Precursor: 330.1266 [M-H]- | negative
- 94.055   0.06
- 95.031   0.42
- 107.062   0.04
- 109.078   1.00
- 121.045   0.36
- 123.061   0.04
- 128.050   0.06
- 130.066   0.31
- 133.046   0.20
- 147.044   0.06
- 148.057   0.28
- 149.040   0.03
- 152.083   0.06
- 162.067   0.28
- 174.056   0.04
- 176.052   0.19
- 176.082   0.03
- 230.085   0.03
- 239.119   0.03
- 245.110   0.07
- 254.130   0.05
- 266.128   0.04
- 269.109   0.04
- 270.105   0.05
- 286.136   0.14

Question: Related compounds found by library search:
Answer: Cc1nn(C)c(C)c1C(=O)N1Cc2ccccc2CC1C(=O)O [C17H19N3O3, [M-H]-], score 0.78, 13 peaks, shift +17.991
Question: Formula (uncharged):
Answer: C17H18FN3O3
Question: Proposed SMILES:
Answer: Cc1nn(C)c(C)c1C(=O)N1CCc2c(F)ccc(C(=O)O)c2C1
Question: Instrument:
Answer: Bruker timsTOF Pro 2
Question: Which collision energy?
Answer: 40 eV
Question: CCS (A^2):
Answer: 176.2
